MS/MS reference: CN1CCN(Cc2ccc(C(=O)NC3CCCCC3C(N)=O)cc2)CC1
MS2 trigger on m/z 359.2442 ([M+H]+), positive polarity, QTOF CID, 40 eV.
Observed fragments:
mz,intensity
134.061,100
259.145,62
242.120,44
106.066,43
214.124,40
196.113,39
241.134,33
91.055,27
231.150,27
217.135,23
186.128,22
99.093,20
